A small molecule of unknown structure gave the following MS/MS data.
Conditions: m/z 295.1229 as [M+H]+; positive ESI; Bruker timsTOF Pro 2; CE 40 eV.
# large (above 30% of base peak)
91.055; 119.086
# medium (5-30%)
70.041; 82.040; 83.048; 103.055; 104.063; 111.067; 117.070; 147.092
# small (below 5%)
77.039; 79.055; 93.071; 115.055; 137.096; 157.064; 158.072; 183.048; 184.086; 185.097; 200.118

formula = C13H18N4O2S
smiles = CC(C)c1cccc(S(=O)(=O)N(C)Cc2nnc[nH]2)c1
